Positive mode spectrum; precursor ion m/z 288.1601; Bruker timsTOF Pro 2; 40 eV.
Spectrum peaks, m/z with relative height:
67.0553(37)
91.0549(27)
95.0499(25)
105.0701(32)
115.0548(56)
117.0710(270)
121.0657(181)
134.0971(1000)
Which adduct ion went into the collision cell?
[M+H]+
Monoisotopic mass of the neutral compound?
287.1521
Possible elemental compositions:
C17H21NO3 (+2.4 ppm), C15H23F2NS (+3.1 ppm), C7H22FN7O2S (-4.0 ppm), C11H22N5O2P (+6.0 ppm), C12H21F4NO2 (+6.9 ppm); 16 CHNOPSFCl formulas within 10 ppm
Which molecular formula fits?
C17H21NO3
Best-matching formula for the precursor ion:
C17H22NO3+
Translate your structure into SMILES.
COC(=O)C(C)(CNC(=O)C1CC=CC1)c1ccccc1
Assigned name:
methyl 3-[(cyclopent-3-en-1-yl)formamido]-2-methyl-2-phenylpropanoate
